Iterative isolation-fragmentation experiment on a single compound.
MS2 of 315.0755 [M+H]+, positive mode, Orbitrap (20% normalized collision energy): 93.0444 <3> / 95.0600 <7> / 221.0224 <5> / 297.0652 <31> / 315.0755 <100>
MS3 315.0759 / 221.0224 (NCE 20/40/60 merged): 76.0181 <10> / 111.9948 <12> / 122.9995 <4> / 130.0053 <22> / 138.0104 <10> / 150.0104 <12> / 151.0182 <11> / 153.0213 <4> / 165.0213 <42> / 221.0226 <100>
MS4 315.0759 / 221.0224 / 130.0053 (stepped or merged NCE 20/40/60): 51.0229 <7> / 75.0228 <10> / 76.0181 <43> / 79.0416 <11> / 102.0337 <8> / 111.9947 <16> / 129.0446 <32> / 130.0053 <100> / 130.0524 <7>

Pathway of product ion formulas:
C14H12ClN6O+, minus C5H6N2 gives C9H6ClN4O+
Which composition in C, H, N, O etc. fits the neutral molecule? C14H11ClN6O
Can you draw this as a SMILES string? Cc1nccc(C(=O)Nc2ccn(-c3ncccc3Cl)n2)n1
